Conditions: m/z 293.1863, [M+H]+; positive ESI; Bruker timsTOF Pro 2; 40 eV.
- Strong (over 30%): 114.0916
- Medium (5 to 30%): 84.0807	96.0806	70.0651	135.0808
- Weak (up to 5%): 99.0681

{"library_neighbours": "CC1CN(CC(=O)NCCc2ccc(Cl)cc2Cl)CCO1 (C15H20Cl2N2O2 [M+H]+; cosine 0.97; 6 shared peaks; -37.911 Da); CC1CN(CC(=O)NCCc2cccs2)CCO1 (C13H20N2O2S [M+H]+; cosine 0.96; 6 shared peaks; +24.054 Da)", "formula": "C16H24N2O3", "fragments": "135.0808 C9H11O+, 114.0916 C6H12NO+, 96.0806 C6H10N+, 84.0807 C5H10N+, 70.0651 C4H8N+", "smiles": "COc1ccc(CCNC(=O)CN2CCOC(C)C2)cc1", "name": "N-[2-(4-methoxyphenyl)ethyl]-2-(2-methylmorpholin-4-yl)acetamide"}
